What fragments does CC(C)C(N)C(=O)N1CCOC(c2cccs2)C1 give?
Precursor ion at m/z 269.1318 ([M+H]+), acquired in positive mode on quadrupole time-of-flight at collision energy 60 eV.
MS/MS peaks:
strong (>30%): 125.031 99.027 97.010 80.050 72.082
medium (5-30%): 118.067 115.056 111.026
